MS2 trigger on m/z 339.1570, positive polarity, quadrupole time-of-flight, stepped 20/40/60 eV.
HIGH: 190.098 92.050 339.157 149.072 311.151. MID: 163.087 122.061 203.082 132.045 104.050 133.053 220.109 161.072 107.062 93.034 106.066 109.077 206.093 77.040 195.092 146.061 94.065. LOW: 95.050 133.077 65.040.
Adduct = [M+H]+
Formula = C17H18N6O2
Smiles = N(CCC(=O)NCc1cccnc1)C(=O)Cn1nnc2ccccc21
Name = 3-[2-(1H-1,2,3-benzotriazol-1-yl)acetamido]-N-[(pyridin-3-yl)methyl]propanamide
